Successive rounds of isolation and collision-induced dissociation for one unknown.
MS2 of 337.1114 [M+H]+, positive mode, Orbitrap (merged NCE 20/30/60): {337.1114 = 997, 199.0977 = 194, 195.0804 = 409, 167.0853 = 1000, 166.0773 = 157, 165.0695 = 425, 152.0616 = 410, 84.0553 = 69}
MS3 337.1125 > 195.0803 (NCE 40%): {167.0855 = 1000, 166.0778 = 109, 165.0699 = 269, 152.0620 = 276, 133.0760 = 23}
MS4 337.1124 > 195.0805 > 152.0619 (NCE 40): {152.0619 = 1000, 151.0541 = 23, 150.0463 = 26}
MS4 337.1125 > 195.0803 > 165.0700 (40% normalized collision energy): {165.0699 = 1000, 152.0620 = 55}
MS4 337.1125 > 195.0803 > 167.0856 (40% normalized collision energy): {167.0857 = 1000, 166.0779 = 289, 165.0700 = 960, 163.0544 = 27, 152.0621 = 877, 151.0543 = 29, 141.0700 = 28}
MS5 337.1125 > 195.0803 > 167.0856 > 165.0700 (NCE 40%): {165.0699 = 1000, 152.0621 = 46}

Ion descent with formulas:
C18H17N4OS+ -(C4H6N4S)-> C14H11O+ -(C2H3O)-> C12H8+
C18H17N4OS+ -(C4H6N4S)-> C14H11O+ -(CH2O)-> C13H9+
C18H17N4OS+ -(C4H6N4S)-> C14H11O+ -(CO)-> C13H11+ -(H2)-> C13H9+
1. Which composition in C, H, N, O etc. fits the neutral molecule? C18H16N4OS
2. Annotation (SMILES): Nc1cc(N)nc(SC(C(=O)c2ccccc2)c2ccccc2)n1
